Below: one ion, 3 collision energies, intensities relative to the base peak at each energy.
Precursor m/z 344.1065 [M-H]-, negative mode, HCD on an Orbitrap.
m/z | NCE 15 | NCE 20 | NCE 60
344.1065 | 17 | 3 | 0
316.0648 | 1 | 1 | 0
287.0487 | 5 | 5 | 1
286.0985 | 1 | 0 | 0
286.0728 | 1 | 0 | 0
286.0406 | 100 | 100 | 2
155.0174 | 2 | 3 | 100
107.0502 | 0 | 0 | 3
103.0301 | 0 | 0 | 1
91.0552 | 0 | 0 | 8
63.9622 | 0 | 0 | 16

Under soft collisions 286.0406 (C14H10N2O3S-) leads; under hard collisions 155.0174 (C7H7O2S-) leads.
1. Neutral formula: C17H19N3O3S
2. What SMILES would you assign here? Cc1ccc(S(=O)(=O)Nc2ccc3onc(CN(C)C)c3c2)cc1
